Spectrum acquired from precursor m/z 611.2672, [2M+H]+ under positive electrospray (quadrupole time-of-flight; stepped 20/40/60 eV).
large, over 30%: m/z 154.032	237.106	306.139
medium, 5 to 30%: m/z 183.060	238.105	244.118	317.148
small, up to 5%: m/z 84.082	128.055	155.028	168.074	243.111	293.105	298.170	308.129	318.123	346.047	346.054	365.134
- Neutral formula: C14H19N5OS
- 2D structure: C1(n2cncn2)CCCN(C(=O)c2csc(C(C)C)n2)C1
